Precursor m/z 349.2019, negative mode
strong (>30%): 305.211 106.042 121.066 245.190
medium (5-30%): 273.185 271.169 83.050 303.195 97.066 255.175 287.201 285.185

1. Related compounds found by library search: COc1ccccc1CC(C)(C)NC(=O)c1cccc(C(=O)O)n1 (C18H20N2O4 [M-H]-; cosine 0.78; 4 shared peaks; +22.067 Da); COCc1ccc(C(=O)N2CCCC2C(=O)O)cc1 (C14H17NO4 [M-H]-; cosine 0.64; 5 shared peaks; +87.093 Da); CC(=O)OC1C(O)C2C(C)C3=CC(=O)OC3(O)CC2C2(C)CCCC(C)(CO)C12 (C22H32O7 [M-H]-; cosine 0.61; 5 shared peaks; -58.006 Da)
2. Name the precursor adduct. [M-H]-
3. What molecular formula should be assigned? C20H30O5
4. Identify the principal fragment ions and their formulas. 305.211 C19H29O3-; 273.185 C18H25O2-; 245.190 C17H25O-; 121.066 C8H9O-; 106.042 C7H6O-
5. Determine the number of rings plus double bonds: 6
6. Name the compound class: Naphthofurans
7. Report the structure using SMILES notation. CC1C2=CC(=O)OC2(O)CC2C1C(O)CC1C(C)(CO)CCCC21C
8. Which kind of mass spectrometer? Orbitrap ID-X
9. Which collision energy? NCE 60
